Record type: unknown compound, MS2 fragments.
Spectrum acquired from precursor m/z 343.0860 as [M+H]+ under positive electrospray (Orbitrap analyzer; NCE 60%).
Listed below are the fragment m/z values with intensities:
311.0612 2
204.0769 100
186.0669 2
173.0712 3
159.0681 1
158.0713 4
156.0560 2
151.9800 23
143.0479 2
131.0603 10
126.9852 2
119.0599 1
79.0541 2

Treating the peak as [M+H]+ leaves a neutral of 343.0860 - 1.0073 = 342.0787 Da.
Neutral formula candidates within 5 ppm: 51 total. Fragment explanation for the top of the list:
C16H14N4O3S +0.2 ppm, 100%
C11H15ClN8OS +2.7 ppm, 99%
C13H15FN4O4S -3.2 ppm, 100%
Fragment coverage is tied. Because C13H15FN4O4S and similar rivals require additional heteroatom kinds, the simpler C16H14N4O3S is chosen (+0.2 ppm; RDBE 12).
Product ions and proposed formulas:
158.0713 C9H8N3+, loss of C7H7NO3S
151.9800 C6H2NO2S+, loss of C10H13N3O
The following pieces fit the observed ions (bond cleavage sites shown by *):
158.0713 *c1ncn(-c2ccc(C)cc2)n1
151.9800 *C(=O)Nc1ccsc1C(*)=O
Compound: COC(=O)c1sccc1NC(=O)c1ncn(-c2ccc(C)cc2)n1; Formula: C16H14N4O3S
